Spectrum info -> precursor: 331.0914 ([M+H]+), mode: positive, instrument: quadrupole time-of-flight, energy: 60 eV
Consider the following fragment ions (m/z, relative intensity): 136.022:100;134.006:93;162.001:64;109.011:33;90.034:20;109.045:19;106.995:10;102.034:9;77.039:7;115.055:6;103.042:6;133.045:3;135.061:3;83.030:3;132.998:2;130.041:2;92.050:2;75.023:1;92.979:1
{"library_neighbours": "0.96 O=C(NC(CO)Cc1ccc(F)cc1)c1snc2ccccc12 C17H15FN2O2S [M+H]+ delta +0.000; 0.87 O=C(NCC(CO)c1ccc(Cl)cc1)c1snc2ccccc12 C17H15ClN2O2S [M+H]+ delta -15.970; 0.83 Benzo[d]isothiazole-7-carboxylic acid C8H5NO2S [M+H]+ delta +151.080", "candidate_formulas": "C17H15FN2O2S (+0.9 ppm), C17H18N2OS2 (-5.9 ppm), C11H17F3N2O4S (-6.0 ppm), C9H16F2N4O5S (+9.6 ppm); 80 CHNOPSFCl formulas within 10 ppm", "formula": "C17H15FN2O2S", "precursor_ion": "C17H16FN2O2S+", "diagnostic_ions": "109.045 = fluorobenzyl, 77.039 = phenyl", "smiles": "O=C(NC(CO)Cc1cccc(F)c1)c1snc2ccccc12"}
